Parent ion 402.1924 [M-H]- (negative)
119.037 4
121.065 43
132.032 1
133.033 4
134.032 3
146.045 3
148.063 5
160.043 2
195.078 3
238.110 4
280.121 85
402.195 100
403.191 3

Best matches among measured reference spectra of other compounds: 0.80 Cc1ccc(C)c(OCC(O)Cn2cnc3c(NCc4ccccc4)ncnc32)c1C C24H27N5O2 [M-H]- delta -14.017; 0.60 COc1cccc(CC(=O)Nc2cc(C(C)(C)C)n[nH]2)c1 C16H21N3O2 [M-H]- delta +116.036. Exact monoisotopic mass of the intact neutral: 403.2008. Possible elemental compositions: C15H26F5N5O2 (-2.5 ppm), C23H25N5O2 (-2.8 ppm), C15H27ClFN9O (-3.6 ppm), C16H30F4N3O2P (-3.7 ppm), C12H28ClF2N9O2 (-6.4 ppm); 80 CHNOPSFCl formulas within 10 ppm. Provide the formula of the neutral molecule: C23H25N5O2. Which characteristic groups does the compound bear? alcohol; benzene ring; imidazole; pyrimidine. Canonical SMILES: Cc1ccc(C)c(OCC(O)Cn2cnc3c(NCc4ccccc4)ncnc32)c1. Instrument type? Bruker timsTOF Pro 2. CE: 20/40/60 eV combined. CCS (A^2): 204.9.
